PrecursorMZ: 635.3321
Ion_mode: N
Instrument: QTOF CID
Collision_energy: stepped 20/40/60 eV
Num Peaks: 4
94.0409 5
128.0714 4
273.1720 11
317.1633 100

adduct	[2M-H]-
neutral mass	318.1692
formula	C16H22N4O3
smiles	CC1(C(=O)O)CCN(C(=O)C2CCN(c3cnccn3)CC2)C1
name	3-methyl-1-[1-(pyrazin-2-yl)piperidine-4-carbonyl]pyrrolidine-3-carboxylic acid
